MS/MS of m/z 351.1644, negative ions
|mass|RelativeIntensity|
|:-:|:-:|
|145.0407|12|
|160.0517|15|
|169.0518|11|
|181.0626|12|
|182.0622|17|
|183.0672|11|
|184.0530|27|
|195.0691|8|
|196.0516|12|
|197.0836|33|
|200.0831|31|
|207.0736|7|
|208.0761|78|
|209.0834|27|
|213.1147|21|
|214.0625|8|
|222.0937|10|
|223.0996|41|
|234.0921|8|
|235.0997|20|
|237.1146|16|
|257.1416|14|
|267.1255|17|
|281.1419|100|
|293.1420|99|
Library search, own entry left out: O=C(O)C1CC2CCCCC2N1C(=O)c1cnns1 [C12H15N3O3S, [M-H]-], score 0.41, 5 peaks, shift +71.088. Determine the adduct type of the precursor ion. [M-H]-. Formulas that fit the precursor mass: C10H22F2N10S (-0.3 ppm), C17H22F2N4O2 (+1.7 ppm), C17H27F3O2S (+9.3 ppm); 52 CHNOPSFCl formulas within 10 ppm. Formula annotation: C17H22F2N4O2. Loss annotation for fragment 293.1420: C3H3F. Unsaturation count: 8. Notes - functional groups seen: alcohol, benzene ring, morpholine. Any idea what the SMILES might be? CC1CN(c2nc3ccccc3nc2NCC(F)(F)CO)CC(C)O1. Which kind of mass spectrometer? Bruker timsTOF Pro 2. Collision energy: 40 eV. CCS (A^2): 182.7.
